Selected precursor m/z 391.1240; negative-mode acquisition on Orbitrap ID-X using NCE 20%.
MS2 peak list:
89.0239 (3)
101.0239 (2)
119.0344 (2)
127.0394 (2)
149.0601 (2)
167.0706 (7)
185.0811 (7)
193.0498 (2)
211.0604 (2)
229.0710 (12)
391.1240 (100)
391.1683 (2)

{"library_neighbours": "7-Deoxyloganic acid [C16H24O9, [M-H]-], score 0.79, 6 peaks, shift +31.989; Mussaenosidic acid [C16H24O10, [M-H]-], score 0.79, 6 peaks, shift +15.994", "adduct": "[M-H]-", "candidate_formulas": "C16H24O11 (-1.5 ppm), C19H22FN2O4P (+2.9 ppm), C13H25FO12 (-4.4 ppm); 76 CHNOPSFCl formulas within 5 ppm", "formula": "C16H24O11", "class": "Lipids and lipid-like molecules > Prenol lipids", "np_class": "Terpenoids > Monoterpenoids > Iridoids monoterpenoids", "name": "Shanzhiside", "smiles": "CC1(O)CC(O)C2C(C(=O)O)=COC(OC3OC(CO)C(O)C(O)C3O)C21", "reported_from": "Gardenia jasminoides, Barleria lupulina, Phlomoides hamosa, Castilleja integra and 3 more"}
